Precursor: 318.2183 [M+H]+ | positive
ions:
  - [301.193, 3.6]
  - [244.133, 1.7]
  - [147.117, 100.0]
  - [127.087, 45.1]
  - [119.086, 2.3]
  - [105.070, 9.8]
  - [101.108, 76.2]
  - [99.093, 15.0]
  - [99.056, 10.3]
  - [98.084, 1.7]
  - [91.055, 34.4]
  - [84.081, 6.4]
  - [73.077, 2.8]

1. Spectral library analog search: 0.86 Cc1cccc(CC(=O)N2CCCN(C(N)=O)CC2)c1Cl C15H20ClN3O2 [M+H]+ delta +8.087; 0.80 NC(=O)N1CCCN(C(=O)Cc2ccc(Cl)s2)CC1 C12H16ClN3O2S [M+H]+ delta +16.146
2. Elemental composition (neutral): C18H27N3O2
3. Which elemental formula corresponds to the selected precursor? C18H28N3O2+
4. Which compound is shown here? 4-[2-(4-butylphenyl)acetyl]-1,4-diazepane-1-carboxamide
5. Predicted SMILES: CCCCc1ccc(CC(=O)N2CCCN(C(N)=O)CC2)cc1
6. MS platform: Bruker timsTOF Pro 2
7. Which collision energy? 40 eV
8. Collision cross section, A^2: 182.6
